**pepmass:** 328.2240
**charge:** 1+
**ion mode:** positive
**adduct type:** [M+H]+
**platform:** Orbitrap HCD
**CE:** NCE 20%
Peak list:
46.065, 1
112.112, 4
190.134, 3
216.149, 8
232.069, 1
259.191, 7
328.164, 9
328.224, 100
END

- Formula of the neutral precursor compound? C17H25N7
- Peak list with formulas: 259.191 C15H23N4+; 216.149 C13H18N3+
- Substructure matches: tertiary amine; piperazine; pyrimidine
- Annotation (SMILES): Cc1nc(C2CC2)nc(N2CCN(CCn3ccnn3)CC2)c1C
